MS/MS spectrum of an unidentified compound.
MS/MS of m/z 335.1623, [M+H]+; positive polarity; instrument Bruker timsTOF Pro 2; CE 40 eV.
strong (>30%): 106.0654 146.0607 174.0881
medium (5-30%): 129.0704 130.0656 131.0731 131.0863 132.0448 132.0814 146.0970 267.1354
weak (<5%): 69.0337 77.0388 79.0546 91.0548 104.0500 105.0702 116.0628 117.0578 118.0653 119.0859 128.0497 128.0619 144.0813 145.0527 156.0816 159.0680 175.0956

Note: [M+H]+ assumed; M = 335.1623 - 1.0073 = 334.1550 Da.
49 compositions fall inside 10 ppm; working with C18H18N6O (+2.4 ppm; RDBE 13).
Given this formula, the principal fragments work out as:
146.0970 C10H12N+, loss of C8H7N5O
146.0607 C9H8NO+, loss of C9H11N5
132.0814 C9H10N+, loss of C9H9N5O
132.0448 C8H6NO+, loss of C10H13N5
106.0654 C7H8N+, loss of C11H11N5O
Cleavage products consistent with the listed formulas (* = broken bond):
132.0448 *Cc1cccc(NC(*)=O)c1
The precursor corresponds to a C18H18N6O species with structure O=C(Nc1cccc(CNc2cncc(-n3cccn3)n2)c1)C1CC1.
